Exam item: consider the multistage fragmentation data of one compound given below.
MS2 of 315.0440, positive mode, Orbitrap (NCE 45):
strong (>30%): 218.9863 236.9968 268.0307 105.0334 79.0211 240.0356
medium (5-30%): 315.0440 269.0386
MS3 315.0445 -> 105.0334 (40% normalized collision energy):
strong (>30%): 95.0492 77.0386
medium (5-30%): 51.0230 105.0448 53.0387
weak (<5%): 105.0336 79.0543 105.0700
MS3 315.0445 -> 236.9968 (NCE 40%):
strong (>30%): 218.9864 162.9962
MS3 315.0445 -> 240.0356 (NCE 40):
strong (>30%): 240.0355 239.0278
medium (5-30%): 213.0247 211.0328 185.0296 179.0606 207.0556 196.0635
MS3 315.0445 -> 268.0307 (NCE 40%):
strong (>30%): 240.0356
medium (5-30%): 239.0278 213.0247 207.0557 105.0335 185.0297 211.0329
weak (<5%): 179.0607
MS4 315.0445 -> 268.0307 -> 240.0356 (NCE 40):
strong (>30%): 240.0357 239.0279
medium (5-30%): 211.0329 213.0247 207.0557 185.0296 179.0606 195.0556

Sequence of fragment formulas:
C15H11N2O4S+ -(C8H6N2O3S)-> C7H5O+
C15H11N2O4S+ -(C6H6)-> C9H5N2O4S+
C15H11N2O4S+ -(C2H3O3)-> C13H8N2OS+
C15H11N2O4S+ -(CH3O2)-> C14H8N2O2S+ -(CO)-> C13H8N2OS+
Adduct	[M+H]+
Formula	C15H10N2O4S
Smiles	c1(C(=O)O)cc2c(N)c(C(=O)c3ccccc3)sc2[nH]c1=O
